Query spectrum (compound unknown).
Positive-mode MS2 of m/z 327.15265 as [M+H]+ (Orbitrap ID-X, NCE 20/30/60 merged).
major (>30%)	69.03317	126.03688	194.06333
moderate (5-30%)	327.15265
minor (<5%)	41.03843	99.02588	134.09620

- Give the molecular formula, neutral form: C19H22N2OS
- Resolved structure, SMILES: C1CN(C(CNC(=O)C2CC2)c2ccsc2)Cc2ccccc21
